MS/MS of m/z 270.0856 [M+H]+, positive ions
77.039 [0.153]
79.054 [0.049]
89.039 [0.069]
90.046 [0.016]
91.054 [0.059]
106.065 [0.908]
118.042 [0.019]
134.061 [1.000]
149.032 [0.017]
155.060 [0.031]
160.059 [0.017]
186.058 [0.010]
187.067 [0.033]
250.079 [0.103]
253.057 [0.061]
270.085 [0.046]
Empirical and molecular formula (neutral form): C12H10F3N3O. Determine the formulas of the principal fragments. 253.057 C12H8F3N2O+, 250.079 C12H10F2N3O+, 134.061 C8H8NO+, 106.065 C7H8N+, 91.054 C7H7+, 89.039 C7H5+, 79.054 C6H7+, 77.039 C6H5+. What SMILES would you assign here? C(N)(=O)c1ccc(Cn2ccc(C(F)(F)F)n2)cc1. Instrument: Bruker timsTOF Pro 2. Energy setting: 20/40/60 eV combined. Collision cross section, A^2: 161.0.
